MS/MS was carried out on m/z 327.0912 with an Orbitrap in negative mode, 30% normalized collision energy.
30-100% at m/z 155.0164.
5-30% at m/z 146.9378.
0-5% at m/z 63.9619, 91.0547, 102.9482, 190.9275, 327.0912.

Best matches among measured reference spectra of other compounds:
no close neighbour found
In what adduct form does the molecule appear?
[M-H]-
Formula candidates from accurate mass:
C13H22F2O3S2 (+1.9 ppm), C16H16N4O2S (-2.8 ppm), C10H15F3N4O5 (-3.0 ppm), C14H10F2N8 (-3.6 ppm), C13H18Cl2N6 (+4.5 ppm); 35 CHNOPSFCl formulas within 5 ppm
Empirical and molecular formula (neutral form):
C16H16N4O2S
Ion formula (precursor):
C16H15N4O2S-
Compound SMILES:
Cc1ccc(S(=O)(=O)Nn2nnc(-c3ccccc3)c2C)cc1
Record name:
4-methyl-N-(5-methyl-4-phenyl-1H-1,2,3-triazol-1-yl)benzenesulfonamide
